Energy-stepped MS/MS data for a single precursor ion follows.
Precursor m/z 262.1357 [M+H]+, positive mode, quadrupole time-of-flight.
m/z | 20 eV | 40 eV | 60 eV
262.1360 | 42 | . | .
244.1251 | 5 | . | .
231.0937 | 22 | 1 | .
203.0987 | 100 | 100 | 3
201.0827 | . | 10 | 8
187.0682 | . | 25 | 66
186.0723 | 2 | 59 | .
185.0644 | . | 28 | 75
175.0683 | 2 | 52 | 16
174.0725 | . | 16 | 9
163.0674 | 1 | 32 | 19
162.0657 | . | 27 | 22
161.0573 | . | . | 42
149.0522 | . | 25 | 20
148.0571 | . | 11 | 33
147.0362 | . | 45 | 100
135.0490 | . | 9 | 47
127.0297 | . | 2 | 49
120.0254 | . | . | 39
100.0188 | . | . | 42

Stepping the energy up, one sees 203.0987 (C12H12FN2+) lose its lead to 147.0362 (C8H4FN2+).
1. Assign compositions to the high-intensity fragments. 231.0937 C13H12FN2O+, 203.0987 C12H12FN2+, 187.0682 C11H8FN2+, 186.0723 C12H9FN+, 185.0644 C12H8FN+, 175.0683 C10H8FN2+, 174.0725 C11H9FN+, 163.0674 C9H8FN2+
2. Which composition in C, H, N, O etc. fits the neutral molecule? C14H16FN3O
3. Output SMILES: CNC(=O)C1CCCN(c2cccc(F)c2C#N)C1
